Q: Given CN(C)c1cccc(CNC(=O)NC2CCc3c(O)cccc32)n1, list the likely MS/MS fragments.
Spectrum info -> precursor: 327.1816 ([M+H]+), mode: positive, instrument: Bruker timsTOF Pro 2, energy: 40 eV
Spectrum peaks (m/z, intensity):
135.092:100[C8H11N2+] 133.065:51[C9H9O+] 106.065:21[C7H8N+] 152.119:18[C8H14N3+] 178.098:13[C9H12N3O+] 105.070:12[C8H9+] 94.065:11[C6H8N+] 95.073:5[C6H9N+]
